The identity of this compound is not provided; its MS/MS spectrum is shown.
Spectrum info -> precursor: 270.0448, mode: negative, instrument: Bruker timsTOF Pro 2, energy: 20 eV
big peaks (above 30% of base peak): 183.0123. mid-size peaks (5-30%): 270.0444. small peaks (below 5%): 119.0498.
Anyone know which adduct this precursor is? [M-H]-
Monoisotopic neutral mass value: 271.0514
Ion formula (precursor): C11H12NO5S-
Neutral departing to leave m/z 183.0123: C3H5NO2
Best-fit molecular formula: C11H13NO5S
Note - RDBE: 6
Which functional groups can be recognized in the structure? carboxylic acid; sulfonamide; benzene ring
Translate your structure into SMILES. CN(CC(=O)O)S(=O)(=O)c1ccc2c(c1)CCO2
